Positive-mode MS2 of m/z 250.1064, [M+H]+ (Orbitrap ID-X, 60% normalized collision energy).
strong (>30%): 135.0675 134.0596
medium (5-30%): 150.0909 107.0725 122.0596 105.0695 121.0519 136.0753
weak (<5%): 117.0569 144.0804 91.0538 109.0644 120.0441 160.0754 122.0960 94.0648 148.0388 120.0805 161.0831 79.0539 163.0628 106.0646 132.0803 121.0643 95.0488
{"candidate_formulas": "C7H16N5O3P (+0.2 ppm), C8H16ClN5O2 (-0.5 ppm), C14H16FNS (+1.5 ppm), C11H17F2NOS (-3.1 ppm), C13H15NO4 (-4.0 ppm); 6 CHNOPSFCl formulas within 5 ppm", "formula": "C13H15NO4", "fragments": "150.0909 C9H12NO+, 135.0675 C8H9NO+, 134.0596 C8H8NO+", "name": "1-(2-methoxy-5-methylphenyl)-5-oxopyrrolidine-3-carboxylic acid", "smiles": "COc1ccc(C)cc1N1CC(C(=O)O)CC1=O"}
